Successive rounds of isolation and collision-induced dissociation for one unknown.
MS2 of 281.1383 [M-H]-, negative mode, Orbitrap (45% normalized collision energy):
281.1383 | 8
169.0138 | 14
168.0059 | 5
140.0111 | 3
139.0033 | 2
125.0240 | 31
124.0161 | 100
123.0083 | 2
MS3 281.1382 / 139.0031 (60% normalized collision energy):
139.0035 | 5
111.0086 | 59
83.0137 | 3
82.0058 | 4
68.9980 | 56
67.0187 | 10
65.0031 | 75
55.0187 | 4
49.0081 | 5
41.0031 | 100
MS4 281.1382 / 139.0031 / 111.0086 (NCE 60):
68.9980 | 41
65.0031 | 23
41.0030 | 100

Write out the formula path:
C15H21O5-, minus C9H18O gives C6H3O4-, minus CO gives C5H3O3-
Question: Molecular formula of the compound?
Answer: C15H22O5
Question: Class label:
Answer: Benzene and substituted derivatives / Benzoic acids and derivatives
Question: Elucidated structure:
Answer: CCCCCCCCOC(=O)c1cc(O)c(O)c(O)c1
Question: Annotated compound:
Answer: Octyl gallate
